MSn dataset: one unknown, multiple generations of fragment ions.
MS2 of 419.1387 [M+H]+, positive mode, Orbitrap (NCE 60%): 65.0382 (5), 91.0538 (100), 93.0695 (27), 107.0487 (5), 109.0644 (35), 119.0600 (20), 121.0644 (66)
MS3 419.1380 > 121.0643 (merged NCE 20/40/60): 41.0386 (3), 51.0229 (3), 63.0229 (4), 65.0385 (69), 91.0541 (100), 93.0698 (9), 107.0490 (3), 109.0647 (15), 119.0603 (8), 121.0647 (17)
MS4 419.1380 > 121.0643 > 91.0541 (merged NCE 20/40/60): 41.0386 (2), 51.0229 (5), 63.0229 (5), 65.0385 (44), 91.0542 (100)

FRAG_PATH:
C19H23N4O5S+ -(C11H14N4O4S)-> C8H9O+ -(CH2O)-> C7H7+
{"formula": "C19H22N4O5S", "smiles": "COc1ccccc1CNS(=O)(=O)c1cc(-c2[nH]ncc2C(=O)N(C)C)oc1C", "name": "5-(4-{[(2-METHOXYPHENYL)METHYL]SULFAMOYL}-5-METHYLFURAN-2-YL)-N,N-DIMETHYL-1H-PYRAZOLE-4-CARBOXAMIDE"}
